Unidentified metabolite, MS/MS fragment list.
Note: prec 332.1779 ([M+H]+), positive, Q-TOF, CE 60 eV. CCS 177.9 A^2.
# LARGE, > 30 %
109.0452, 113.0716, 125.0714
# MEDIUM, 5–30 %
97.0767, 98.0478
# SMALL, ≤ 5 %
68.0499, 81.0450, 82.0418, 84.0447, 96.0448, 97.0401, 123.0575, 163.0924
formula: C18H22FN3O2
smiles: COc1nn(C)cc1CNC(=O)C1(c2ccc(F)cc2)CCCC1
